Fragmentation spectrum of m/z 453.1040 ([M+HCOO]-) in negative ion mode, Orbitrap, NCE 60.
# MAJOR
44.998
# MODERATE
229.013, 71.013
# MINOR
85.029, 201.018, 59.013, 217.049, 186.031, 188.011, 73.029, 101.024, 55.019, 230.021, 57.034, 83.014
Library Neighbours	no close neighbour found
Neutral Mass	408.1056
Candidate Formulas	C19H20O10 (+0.4 ppm), C16H20F4N4S2 (-1.8 ppm), C13H29O8PS2 (+4.0 ppm), C20H22ClFN2O2S (-4.1 ppm), C16H20N6O3S2 (+4.8 ppm); 106 CHNOPSFCl formulas within 5 ppm
Formula	C19H20O10
Fragments	229.013 C12H5O5-, 201.018 C11H5O4-, 85.029 C4H5O2-, 71.013 C3H3O2-, 44.998 CHO2-
Diagnostic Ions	59.013 = acetate or sugar cross-ring ion
Class	Organoheterocyclic compounds > Benzopyrans > 1-benzopyrans
Groups	alcohol, methoxy, glycoside, benzene ring, furan
Smiles	COc1c2ccoc2cc2oc(COC3OC(CO)C(O)C(O)C3O)cc(=O)c12
Name	Khelloside
Main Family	Apiaceae
